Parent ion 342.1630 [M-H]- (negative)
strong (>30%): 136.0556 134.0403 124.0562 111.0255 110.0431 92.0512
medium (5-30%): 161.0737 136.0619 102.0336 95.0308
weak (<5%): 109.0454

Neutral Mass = 343.1696
Candidate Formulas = C19H22FN3O2 (+2.0 ppm), C17H27FNO3P (-2.9 ppm), C12H27FN3O5P (+8.9 ppm), C9H26ClN9OS (+9.7 ppm); 46 CHNOPSFCl formulas within 10 ppm
Formula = C19H22FN3O2
Precursor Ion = C19H21FN3O2-
Smiles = Cc1cncc(C(=O)NC(C)c2cc(F)ccc2N2CCOCC2)c1
Instrument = Bruker timsTOF Pro 2
Collision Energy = 60 eV
Ccs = 187.2
